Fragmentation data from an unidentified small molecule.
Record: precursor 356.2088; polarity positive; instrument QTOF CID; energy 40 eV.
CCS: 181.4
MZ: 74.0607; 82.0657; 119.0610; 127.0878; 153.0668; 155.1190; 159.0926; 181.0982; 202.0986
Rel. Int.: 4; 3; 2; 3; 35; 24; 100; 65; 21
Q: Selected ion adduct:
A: [M+H]+
Q: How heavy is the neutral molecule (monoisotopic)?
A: 355.2008
Q: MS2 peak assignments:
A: 202.0986 C11H12N3O+; 181.0982 C9H13N2O2+; 159.0926 C10H11N2+; 155.1190 C8H15N2O+; 153.0668 C7H9N2O2+
Q: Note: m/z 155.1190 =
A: C8H15N2O+
Q: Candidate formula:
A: C19H25N5O2
Q: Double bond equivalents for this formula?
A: 10
Q: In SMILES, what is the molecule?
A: Cn1nc(CCNC(=O)N2CC(NC(=O)C3CCC3)C2)c2ccccc21
